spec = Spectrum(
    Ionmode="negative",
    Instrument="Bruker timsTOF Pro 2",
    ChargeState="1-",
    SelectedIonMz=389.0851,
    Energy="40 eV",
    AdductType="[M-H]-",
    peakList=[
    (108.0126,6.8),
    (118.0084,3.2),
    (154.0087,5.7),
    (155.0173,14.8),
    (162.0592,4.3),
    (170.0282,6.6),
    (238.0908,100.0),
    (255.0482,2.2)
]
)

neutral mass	390.0919
precursor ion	C15H21N2O6S2-
fragments	238.0908 C12H16NO2S-, 170.0282 C7H8NO2S-, 162.0592 C6H12NO2S-, 155.0173 C7H7O2S-, 154.0087 C7H6O2S-, 118.0084 C4H6O2S-, 108.0126 C2H6NO2S-
formula	C15H22N2O6S2
rdbe	6
groups	carboxylic acid, sulfonamide, benzene ring, piperidine
smiles	Cc1cc(S(=O)(=O)N2CCCC(S(=O)(=O)N(C)C)C2)ccc1C(=O)O
